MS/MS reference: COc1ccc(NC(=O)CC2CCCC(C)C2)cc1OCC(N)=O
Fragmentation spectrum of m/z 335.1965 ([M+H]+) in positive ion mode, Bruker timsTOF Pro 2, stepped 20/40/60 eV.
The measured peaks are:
69.0702 139 C5H9+
80.0498 117 C5H6N+
108.0447 252 C6H6NO+
111.1172 133 C8H15+
124.0762 125 C7H10NO+
137.0475 999 C7H7NO2+
140.0711 226 C7H10NO2+
152.0711 499 C8H10NO2+
180.0661 106 C9H10NO3+
278.1756 474 C16H24NO3+
290.1759 495 C17H24NO3+
335.1974 870 C18H27N2O4+
